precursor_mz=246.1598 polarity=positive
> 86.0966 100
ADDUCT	[M+H]+
FORMULA	C14H19N3O
SMILES	CCN(CC)CCc1nc(-c2ccccc2)no1
NAME	Oxolamine
INSTRUMENT	Orbitrap ID-X
COLLISION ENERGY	NCE 20%
